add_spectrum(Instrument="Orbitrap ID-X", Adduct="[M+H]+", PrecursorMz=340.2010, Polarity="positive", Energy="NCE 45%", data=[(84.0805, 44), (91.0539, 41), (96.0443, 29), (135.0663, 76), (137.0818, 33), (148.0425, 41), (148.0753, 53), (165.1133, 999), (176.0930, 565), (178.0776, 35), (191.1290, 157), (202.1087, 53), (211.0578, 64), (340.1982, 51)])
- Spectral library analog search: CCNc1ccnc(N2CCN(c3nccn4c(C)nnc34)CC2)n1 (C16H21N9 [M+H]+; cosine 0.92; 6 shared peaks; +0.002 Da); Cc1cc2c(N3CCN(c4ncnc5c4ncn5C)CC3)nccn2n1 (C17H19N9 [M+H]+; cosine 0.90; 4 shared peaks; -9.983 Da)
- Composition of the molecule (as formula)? C20H25N3O2
- Assign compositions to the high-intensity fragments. 191.1290 C12H17NO+, 176.0930 C10H12N2O+, 148.0753 C9H10NO+, 91.0539 C7H7+, 84.0805 C5H10N+
- Notable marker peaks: 91.0539 = benzyl/tropylium
- Compound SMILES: Cc1cccc(CCC(=O)N2CCC(Oc3cc(C)nc(C)n3)C2)c1
- Chemical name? 1-{3-[(2,6-dimethylpyrimidin-4-yl)oxy]pyrrolidin-1-yl}-3-(3-methylphenyl)propan-1-one
